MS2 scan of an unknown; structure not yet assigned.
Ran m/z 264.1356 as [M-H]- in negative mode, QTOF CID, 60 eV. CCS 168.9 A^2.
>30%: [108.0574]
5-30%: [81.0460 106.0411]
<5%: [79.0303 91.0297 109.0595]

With [M-H]- as the ion type, we get M = 264.1356 + 1.0073 = 265.1429.
We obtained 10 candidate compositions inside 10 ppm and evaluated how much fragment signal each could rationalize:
C13H19N3O3 +0.9 ppm, 99%
C11H24NO4P -5.3 ppm, 98%
C11H16FN7 -8.5 ppm, 99%
Peak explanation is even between C13H19N3O3 and C11H16FN7. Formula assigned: C13H19N3O3 (+0.9 ppm, RDBE 6).
Fragment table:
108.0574 C5H6N3-, loss of C8H12O3
106.0411 C5H4N3-, loss of C8H14O3
81.0460 C4H5N2-, loss of C9H13NO3
Answer: C13H19N3O3, Cc1cnc(NCC(C(=O)O)C2CCOCC2)nc1
